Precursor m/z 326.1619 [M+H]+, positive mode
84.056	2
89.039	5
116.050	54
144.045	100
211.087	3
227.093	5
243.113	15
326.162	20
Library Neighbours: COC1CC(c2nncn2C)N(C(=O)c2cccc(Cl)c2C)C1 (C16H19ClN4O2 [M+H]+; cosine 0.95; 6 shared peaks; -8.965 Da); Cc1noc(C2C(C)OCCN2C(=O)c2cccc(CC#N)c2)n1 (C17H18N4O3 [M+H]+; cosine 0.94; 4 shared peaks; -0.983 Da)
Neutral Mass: 325.1539
Formula: C17H19N5O2
Precursor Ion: C17H20N5O2+
Smiles: COC1CC(c2nncn2C)N(C(=O)c2cccc3cc[nH]c23)C1
Name: 7-[(2S,4R)-4-methoxy-2-(4-methyl-4H-1,2,4-triazol-3-yl)pyrrolidine-1-carbonyl]-1H-indole
Instrument: Bruker timsTOF Pro 2
Collision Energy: stepped 20/40/60 eV
Ccs: 178.9
